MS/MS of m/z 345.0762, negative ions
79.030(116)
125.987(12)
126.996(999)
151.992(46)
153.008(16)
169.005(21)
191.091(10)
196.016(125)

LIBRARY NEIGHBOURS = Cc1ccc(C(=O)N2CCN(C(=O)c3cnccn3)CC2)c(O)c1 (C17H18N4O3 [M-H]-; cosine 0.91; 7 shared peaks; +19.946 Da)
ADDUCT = [M-H]-
CANDIDATE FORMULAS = C16H15ClN4O3 (+0.6 ppm), C9H12ClFN10O2 (+5.1 ppm), C12H21Cl2FN2O4 (-8.0 ppm); 108 CHNOPSFCl formulas within 10 ppm
FORMULA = C16H15ClN4O3
PRECURSOR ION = C16H14ClN4O3-
GROUPS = amide; phenol; benzene ring; piperazine; aryl chloride
SMILES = c1nccnc1C(=O)N1CCN(C(=O)c2cc(Cl)ccc2O)CC1
INSTRUMENT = Bruker timsTOF Pro 2
COLLISION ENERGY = 60 eV
CCS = 182.4
